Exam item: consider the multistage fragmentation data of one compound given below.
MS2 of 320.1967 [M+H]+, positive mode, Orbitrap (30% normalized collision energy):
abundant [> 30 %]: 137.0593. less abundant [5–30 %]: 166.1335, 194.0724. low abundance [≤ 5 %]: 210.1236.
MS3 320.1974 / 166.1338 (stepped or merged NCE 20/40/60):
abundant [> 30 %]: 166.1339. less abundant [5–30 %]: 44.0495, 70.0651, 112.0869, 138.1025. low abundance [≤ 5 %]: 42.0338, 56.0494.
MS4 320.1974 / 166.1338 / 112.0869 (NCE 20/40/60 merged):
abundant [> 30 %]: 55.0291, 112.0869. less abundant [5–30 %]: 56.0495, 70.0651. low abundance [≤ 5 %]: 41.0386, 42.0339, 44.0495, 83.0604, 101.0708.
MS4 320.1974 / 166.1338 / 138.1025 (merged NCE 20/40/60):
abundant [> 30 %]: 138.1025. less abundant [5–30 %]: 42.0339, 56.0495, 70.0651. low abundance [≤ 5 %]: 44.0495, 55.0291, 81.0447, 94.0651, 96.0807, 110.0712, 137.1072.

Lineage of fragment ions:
C17H26N3O3+, minus C8H10O3 gives C9H16N3+, minus C4H6 gives C5H10N3+
C17H26N3O3+, minus C8H10O3 gives C9H16N3+, minus C2H4 gives C7H12N3+
1. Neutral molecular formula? C17H25N3O3
2. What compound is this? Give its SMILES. CCCc1occc1C(=O)N1CCC(N2CCCNC2=O)CC1
